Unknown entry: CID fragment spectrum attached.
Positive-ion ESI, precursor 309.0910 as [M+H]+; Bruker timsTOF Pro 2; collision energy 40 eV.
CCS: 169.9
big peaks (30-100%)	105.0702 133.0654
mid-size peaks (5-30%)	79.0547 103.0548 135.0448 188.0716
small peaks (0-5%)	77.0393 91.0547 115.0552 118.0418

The [M+H]+ assignment implies a neutral mass of 309.0910 - 1.0073 = 308.0837 Da.
62 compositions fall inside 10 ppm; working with C14H16N2O4S (+2.1 ppm; RDBE 8).
Which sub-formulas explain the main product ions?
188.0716 C11H10NO2+, loss of C3H7NO2S
79.0547 C6H7+, loss of C8H10N2O4S
77.0393 C6H5+, loss of C8H12N2O4S; phenyl
Which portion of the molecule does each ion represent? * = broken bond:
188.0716 *Cc1ncc(-c2ccccc2OC)o1
79.0547 *c1ccccc1*
77.0393 *c1ccccc1*
Top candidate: 2-{[5-(2-methoxyphenyl)-1,3-oxazol-2-yl]methyl}-1lambda6,2-thiazolidine-1,1-dione, C14H16N2O4S, SMILES COc1ccccc1-c1cnc(CN2CCCS2(=O)=O)o1
